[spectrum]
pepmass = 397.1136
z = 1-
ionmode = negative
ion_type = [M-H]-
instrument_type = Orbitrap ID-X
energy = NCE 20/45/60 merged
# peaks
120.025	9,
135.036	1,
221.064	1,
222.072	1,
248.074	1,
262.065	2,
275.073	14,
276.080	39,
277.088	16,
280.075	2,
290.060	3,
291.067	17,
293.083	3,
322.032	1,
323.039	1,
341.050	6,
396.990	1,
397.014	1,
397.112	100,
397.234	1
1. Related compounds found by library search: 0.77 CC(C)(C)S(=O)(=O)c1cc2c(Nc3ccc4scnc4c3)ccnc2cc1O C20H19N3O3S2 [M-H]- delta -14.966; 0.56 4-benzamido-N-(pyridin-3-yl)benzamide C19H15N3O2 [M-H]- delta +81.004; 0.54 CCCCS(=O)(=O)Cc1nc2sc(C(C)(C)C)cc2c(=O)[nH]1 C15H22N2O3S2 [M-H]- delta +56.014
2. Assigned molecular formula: C20H19FN4O2S
3. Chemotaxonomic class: Aminoquinolines and derivatives
4. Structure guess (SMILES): C(C)(C)(C)S(=O)(=O)c1ccc2nccc(Nc3n[nH]c4ccc(F)cc34)c2c1
